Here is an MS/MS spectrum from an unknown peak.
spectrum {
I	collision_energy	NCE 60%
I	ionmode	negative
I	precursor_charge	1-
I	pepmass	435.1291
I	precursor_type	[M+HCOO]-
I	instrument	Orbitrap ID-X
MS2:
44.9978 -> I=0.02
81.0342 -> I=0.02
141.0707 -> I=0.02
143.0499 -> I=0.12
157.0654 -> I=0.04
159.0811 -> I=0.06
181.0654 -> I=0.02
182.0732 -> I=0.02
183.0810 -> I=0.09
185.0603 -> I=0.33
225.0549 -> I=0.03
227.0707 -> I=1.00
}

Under [M+HCOO]-, neutral M equals 435.1291 - 44.9982 = 390.1309 Da.
Note: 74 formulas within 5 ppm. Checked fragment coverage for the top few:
C12H17F3N10S -0.4 ppm, 100%
C14H15FN10O3 -0.9 ppm, 100%
C19H17F3N4O2 +1.4 ppm, 100%
C20H22O8 -1.5 ppm, 100%
C17H14N10O2 +2.0 ppm, 100%
Coverage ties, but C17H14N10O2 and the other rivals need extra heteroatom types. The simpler C20H22O8 is right (-1.5 ppm; RDBE 10).
Peak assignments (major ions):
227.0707 C14H11O3-, loss of C7H12O7
183.0810 C13H11O-, loss of C8H12O9
143.0499 C10H7O-, loss of C11H16O9
Suggested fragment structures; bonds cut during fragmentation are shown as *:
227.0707 *Oc1cc(O)cc(C=Cc2ccc(O)cc2)c1
Natural-product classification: Shikimates and Phenylpropanoids; Stilbenoids
Which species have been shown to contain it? Vitis vinifera, Picea sitchensis and 46 more
Identified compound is Resveratrol 3-Glucoside; C20H22O8; OCC1OC(Oc2cc(O)cc(C=Cc3ccc(O)cc3)c2)C(O)C(O)C1O
